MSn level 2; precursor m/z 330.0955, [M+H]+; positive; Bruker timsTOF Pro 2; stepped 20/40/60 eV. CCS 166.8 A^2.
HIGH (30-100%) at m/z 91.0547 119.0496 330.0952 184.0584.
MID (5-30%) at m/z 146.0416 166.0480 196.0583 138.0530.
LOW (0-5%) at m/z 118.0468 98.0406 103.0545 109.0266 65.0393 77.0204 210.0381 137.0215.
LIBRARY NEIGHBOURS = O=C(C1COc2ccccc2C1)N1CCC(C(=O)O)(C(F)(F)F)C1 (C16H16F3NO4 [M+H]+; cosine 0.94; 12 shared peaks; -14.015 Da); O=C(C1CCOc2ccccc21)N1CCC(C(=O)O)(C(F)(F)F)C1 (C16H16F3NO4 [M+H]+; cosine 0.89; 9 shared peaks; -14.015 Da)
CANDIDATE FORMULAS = C13H17ClFN5S (+1.5 ppm), C15H14F3NO4 (+2.2 ppm), C16H15F4NS (+6.4 ppm), C8H17F2N7OS2 (-6.6 ppm); 67 CHNOPSFCl formulas within 10 ppm
FORMULA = C15H14F3NO4
FRAGMENTS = 184.0584 C6H9F3NO2+, 119.0496 C8H7O+, 91.0547 C7H7+
RDBE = 8
GROUPS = carboxylic acid; amide; benzene ring; pyrrolidine; trifluoromethyl
SMILES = O=C(C1COc2ccccc21)N1CCC(C(=O)O)(C(F)(F)F)C1
